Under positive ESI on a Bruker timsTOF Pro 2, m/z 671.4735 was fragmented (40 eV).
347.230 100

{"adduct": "[2M+Na]+", "formula": "C18H32N2O3", "precursor_ion": "C36H64N4NaO6+"}
